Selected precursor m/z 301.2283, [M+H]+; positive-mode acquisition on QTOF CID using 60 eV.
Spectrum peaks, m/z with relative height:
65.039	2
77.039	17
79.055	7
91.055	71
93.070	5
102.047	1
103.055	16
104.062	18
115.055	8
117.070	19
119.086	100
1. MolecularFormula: C19H28N2O
2. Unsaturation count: 7
3. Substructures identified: amide; secondary amine; benzene ring
4. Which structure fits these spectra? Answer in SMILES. Cc1cccc(CNC2(C(=O)NCC3CC3)CCCC2)c1C
